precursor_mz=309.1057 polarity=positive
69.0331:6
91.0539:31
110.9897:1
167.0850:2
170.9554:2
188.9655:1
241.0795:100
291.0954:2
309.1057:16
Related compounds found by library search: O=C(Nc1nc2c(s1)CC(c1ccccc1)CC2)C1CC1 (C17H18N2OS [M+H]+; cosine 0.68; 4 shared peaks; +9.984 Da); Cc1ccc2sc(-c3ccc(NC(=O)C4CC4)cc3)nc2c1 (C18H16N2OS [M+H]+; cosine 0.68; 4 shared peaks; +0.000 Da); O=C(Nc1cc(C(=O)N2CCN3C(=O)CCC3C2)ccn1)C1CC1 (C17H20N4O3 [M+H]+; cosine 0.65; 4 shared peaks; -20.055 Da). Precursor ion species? [M+H]+. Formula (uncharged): C18H16N2OS. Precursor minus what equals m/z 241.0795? C4H4O. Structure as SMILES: c1ccc2cccc(Cc3cnc(NC(=O)C4CC4)s3)c2c1. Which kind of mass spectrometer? Orbitrap ID-X. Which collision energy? NCE 30%.
